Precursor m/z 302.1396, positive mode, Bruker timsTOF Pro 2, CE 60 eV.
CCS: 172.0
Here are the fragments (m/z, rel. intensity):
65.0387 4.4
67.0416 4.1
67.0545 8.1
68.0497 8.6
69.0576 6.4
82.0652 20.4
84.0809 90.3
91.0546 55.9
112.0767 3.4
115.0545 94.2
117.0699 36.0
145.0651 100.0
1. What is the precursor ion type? [M+H]+
2. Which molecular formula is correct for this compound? C17H19NO4
3. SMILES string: Cc1ccc2c(CC(=O)N3CCC(C)(C(=O)O)C3)coc2c1
